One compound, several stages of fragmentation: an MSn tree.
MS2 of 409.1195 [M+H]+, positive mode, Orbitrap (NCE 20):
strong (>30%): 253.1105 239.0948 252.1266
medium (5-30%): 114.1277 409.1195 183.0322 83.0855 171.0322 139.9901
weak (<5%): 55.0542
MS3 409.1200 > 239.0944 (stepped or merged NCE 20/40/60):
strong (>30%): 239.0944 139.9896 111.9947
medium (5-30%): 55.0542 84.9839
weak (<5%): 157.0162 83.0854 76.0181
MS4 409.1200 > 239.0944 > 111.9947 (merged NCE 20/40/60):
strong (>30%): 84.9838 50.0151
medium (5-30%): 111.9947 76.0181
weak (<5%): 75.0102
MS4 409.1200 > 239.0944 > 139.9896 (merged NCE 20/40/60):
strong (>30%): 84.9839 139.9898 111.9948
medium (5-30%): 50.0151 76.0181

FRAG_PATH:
C19H23Cl2N4O2+ -(C7H7ClN2O)-> C12H16ClN2O+ -(C7H13NO)-> C5H3ClN+
C19H23Cl2N4O2+ -(C7H7ClN2O)-> C12H16ClN2O+ -(C6H13N)-> C6H3ClNO+
FORMULA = C19H22Cl2N4O2
SMILES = CC(C)CC(CN(C)C(=O)c1ccncc1Cl)NC(=O)c1ccncc1Cl
